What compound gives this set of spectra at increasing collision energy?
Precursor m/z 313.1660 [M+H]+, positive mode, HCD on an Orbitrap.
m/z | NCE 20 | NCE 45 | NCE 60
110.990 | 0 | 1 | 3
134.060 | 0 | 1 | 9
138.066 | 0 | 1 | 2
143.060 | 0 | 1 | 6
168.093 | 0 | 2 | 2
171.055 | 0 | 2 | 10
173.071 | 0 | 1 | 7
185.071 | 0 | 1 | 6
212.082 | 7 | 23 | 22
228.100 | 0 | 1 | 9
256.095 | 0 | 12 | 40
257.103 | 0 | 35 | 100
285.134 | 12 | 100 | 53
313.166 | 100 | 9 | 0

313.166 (C17H21N4O2+) is most intense at low collision energy but is overtaken by 257.103 (C13H13N4O2+) at high collision energy.
formula: C17H20N4O2
smiles: CCOc1ccc(-n2nc3c(OCC)nnc(C)c3c2C)cc1
